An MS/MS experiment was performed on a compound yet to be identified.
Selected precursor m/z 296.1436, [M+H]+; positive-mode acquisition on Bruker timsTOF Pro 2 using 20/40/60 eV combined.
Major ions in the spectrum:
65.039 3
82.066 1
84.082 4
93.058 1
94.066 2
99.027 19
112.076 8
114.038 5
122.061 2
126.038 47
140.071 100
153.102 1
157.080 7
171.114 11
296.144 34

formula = C14H21N3O2S
smiles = N1(C)CCC(C(=O)N(C)Cc2ncc(CC)s2)CC1=O
